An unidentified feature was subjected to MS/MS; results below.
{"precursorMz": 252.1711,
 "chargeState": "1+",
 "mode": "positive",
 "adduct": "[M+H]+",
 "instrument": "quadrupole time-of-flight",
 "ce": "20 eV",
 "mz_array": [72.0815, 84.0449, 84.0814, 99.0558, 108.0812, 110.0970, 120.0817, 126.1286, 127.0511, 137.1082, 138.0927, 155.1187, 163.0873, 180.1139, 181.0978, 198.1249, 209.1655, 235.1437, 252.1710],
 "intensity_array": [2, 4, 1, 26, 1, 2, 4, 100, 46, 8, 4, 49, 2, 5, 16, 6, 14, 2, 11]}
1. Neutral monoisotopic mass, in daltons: 251.1634
2. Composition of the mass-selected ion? C13H22N3O2+
3. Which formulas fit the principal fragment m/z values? 155.1187 C8H15N2O+; 127.0511 C5H7N2O2+; 126.1286 C8H16N+
4. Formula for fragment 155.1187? C8H15N2O+
5. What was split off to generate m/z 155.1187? C5H7NO
6. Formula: C13H21N3O2
7. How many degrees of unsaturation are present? 5
8. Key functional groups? amide, urea
9. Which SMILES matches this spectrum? NC(=O)NC1(C(=O)N(C2CCC2)C2CCC2)CC1
